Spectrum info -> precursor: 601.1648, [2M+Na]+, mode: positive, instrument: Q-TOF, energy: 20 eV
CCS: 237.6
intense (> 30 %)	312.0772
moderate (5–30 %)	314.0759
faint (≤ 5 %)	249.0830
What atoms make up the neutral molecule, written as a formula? C14H15N3O2S
Calculate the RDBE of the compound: 9
